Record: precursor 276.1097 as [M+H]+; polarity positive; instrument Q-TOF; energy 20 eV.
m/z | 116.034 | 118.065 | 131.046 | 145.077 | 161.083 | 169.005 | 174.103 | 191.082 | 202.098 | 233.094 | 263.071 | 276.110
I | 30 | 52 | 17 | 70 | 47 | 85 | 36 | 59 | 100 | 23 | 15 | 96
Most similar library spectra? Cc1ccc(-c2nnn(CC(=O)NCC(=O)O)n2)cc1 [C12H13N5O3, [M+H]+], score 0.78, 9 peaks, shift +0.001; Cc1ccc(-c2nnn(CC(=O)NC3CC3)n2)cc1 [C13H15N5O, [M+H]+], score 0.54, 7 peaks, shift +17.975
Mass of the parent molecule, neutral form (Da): 275.1018
Formula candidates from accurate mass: C12H13N5O3 (+2.1 ppm), C12H16ClF2N3 (+8.5 ppm), C7H19F2N5S2 (-9.3 ppm); 23 CHNOPSFCl formulas within 10 ppm
Molecular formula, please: C12H13N5O3
Propose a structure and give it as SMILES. Cc1ccccc1-c1nnn(CC(=O)NCC(=O)O)n1
Common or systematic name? 2-{2-[5-(2-methylphenyl)-2H-1,2,3,4-tetrazol-2-yl]acetamido}acetic acid
